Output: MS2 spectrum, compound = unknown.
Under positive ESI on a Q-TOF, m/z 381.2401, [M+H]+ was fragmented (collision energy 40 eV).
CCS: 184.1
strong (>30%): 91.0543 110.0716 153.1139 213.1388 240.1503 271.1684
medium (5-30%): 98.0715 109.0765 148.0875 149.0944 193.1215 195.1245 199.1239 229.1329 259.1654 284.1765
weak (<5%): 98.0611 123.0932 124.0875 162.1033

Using [M+H]+, the arithmetic 381.2401 - 1.0073 gives 380.2328 Da for M.
10 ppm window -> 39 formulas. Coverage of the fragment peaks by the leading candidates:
C21H28N6O +1.0 ppm, 97%
C18H29FN6O2 -2.0 ppm, 86%
C19H33N4O2P -3.4 ppm, 81%
C18H32N6OS -7.9 ppm, 76%
On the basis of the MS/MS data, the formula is C21H28N6O (+1.0 ppm; 11 rings and double bonds).
Explaining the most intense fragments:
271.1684 C14H19N6+, loss of C7H10O
240.1503 C15H18N3+, loss of C6H11N3O
229.1329 C14H17N2O+, loss of C7H12N4
213.1388 C14H17N2+, loss of C7H12N4O
199.1239 C13H15N2+, loss of C8H14N4O
153.1139 C7H13N4+, loss of C14H16N2O
110.0716 C5H8N3+, loss of C16H21N3O
98.0715 C4H8N3+, loss of C17H21N3O
91.0543 C7H7+, loss of C14H22N6O; benzyl/tropylium
Structural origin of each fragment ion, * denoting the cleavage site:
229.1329 *OCC(*)c1c(C)nn(Cc2ccccc2)c1C
213.1388 *CC(*)c1c(C)nn(Cc2ccccc2)c1C
199.1239 *C(*)c1c(C)nn(Cc2ccccc2)c1C
153.1139 *CCN(*)Cc1n[nH]c(CC)n1
Identification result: 3-(1-benzyl-3,5-dimethyl-1H-pyrazol-4-yl)-4-[(5-ethyl-1H-1,2,4-triazol-3-yl)methyl]morpholine (C21H28N6O) with SMILES C1CN(Cc2n[nH]c(CC)n2)C(c2c(C)nn(Cc3ccccc3)c2C)CO1.
